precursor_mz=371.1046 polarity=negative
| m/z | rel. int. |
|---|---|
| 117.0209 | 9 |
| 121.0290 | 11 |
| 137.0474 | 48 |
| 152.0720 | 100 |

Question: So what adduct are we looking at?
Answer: [M+HCOO]-
Question: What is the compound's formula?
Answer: C15H16F2N2O4
Question: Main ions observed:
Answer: 152.0720 C8H10NO2-; 121.0290 C7H5O2-
Question: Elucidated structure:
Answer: C(=O)(NCc1ccco1)NCc1ccc(OC)cc1OC(F)F
Question: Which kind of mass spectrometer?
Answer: Bruker timsTOF Pro 2
Question: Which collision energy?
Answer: 60 eV
Question: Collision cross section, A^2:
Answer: 182.8
